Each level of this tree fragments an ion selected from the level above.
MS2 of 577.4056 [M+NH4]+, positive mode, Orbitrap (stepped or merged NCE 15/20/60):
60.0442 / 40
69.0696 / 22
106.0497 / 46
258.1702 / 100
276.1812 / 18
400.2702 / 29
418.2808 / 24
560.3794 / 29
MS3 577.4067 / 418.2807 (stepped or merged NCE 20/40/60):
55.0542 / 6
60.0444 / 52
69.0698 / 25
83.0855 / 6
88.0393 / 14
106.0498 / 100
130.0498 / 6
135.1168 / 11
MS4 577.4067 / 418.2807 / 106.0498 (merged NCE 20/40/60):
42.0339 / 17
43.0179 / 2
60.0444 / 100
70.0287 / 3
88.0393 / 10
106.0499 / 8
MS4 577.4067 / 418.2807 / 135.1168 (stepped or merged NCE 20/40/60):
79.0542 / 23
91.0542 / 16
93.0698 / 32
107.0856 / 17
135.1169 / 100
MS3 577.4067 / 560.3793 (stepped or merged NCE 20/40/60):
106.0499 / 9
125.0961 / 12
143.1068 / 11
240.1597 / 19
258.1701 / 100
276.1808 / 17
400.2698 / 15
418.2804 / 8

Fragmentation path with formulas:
C29H57N2O9+, minus C8H17NO2 gives C21H40NO7+, minus C18H32O4 gives C3H8NO3+
C29H57N2O9+, minus C8H17NO2 gives C21H40NO7+, minus C11H25NO7 gives C10H15+
C29H57N2O9+, minus H3N gives C29H54NO9+
1. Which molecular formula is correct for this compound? C29H53NO9
2. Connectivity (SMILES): C(=O)(CC(O)CCC(C)C)OC(CCC(C)C)CC(=O)OC(CCCCC(C)C)CC(=O)NC(CO)C(=O)O
3. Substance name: 3-hydroxy-2-[3-[3-(3-hydroxy-6-methylheptanoyl)oxy-6-methylheptanoyl]oxy-8-methylnonanoyl]amino]propanoic acid
